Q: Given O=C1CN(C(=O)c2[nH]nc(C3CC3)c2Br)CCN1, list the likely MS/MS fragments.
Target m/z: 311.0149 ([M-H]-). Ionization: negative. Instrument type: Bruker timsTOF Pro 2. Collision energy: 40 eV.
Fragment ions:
78.9179  1.00
99.0187  0.06
117.9296  0.06
125.0350  0.05
143.9445  0.19
174.0436  0.04
175.0521  0.03
184.9717  0.96
202.0626  0.03
209.9674  0.17
227.9768  0.11
231.0869  0.02
239.9754  0.04
268.0082  0.03
311.0137  0.08
